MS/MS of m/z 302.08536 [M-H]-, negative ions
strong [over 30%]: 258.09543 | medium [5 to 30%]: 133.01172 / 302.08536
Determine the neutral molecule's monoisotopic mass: 303.0929. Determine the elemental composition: C16H17NO3S. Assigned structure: c12sccc1cccc2C(=O)N1CCCCC1CC(=O)O. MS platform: Orbitrap ID-X. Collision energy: NCE 20%.
